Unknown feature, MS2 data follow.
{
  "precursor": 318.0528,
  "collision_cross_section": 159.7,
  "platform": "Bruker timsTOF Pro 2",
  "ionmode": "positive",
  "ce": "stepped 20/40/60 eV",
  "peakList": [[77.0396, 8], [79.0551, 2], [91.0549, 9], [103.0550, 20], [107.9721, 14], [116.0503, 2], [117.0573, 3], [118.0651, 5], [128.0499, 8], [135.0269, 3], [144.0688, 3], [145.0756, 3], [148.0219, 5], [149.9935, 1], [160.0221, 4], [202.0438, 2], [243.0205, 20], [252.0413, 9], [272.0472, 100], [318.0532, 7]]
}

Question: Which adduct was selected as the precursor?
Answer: [M+H]+
Question: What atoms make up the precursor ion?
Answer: C12H11F3N3O2S+
Question: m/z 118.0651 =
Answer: C8H8N+
Question: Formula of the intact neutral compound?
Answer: C12H10F3N3O2S
Question: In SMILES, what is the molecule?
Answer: O=C(O)C(Cc1ccccc1)Nc1nc(C(F)(F)F)ns1
